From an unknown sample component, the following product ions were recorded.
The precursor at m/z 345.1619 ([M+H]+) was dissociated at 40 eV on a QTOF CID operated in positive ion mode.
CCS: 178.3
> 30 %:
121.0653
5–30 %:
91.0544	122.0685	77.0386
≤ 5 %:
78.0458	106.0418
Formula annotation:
C19H21FN2O3
What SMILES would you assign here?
COc1cccc(CN(CC2CCCO2)C(=O)c2ccc(F)cn2)c1
What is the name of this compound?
5-fluoro-N-[(3-methoxyphenyl)methyl]-N-[(oxolan-2-yl)methyl]pyridine-2-carboxamide
